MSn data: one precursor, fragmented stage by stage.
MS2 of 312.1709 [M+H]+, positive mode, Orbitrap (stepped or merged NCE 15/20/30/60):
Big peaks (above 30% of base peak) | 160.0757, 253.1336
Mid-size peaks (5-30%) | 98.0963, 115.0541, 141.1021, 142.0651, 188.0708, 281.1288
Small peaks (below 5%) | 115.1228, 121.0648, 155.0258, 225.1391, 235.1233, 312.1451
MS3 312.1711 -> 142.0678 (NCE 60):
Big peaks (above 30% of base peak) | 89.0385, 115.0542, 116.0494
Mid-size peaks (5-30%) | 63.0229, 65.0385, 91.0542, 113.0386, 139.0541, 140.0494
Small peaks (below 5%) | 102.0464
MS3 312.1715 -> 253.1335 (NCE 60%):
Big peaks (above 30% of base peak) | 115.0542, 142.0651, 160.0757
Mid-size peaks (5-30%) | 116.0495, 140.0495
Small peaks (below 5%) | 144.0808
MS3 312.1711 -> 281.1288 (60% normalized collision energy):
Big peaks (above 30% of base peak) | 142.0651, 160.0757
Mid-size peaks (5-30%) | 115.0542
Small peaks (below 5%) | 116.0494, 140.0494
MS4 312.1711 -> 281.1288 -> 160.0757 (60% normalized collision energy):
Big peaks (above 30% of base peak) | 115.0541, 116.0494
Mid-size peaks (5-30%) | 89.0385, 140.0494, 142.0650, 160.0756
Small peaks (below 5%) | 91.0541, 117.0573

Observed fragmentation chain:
C18H22N3O2+ -(C2H5NO)-> C16H17N2O+
C18H22N3O2+ -(CH5N)-> C17H17N2O2+
formula	C18H21N3O2
smiles	CNC(=O)C1(NC(=O)c2cc(C)c3ccccc3n2)CCCC1
